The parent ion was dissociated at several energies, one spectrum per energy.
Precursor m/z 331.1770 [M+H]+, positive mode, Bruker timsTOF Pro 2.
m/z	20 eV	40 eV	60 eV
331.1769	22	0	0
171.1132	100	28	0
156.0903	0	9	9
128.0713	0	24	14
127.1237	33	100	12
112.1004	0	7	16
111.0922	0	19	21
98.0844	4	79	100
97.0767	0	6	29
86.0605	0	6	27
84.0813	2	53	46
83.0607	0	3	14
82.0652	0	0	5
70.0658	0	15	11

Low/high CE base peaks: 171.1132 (C8H15N2O2+) / 98.0844 (C5H10N2+).
Q: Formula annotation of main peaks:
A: 171.1132 C8H15N2O2+; 128.0713 C6H10NO2+; 127.1237 C7H15N2+; 112.1004 C6H12N2+; 111.0922 C6H11N2+; 98.0844 C5H10N2+; 97.0767 C5H9N2+; 86.0605 C4H8NO+
Q: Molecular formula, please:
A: C17H22N4O3
Q: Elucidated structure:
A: Cc1ccc(-c2noc(CN3CCN(CCC(=O)O)CC3)n2)cc1
